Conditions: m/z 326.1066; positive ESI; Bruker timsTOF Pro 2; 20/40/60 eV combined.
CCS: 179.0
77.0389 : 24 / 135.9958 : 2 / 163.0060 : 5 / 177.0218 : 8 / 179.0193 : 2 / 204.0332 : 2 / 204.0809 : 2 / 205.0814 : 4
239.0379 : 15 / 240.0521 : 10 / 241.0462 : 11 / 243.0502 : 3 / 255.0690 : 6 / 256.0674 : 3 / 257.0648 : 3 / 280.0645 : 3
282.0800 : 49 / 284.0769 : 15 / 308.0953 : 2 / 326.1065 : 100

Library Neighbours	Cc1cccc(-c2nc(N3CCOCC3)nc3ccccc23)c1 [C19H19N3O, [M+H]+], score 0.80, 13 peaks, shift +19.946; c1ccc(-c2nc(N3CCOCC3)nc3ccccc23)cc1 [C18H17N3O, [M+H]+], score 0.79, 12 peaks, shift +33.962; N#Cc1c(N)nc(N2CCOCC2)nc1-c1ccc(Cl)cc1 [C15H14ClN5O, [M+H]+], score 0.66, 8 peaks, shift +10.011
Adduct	[M+H]+
Neutral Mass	325.0982
Formula	C18H16ClN3O
Groups	benzene ring; morpholine; pyrimidine; aryl chloride
Name	6-chloro-2-(morpholin-4-yl)-4-phenylquinazoline
Smiles	Clc1ccc2nc(N3CCOCC3)nc(-c3ccccc3)c2c1
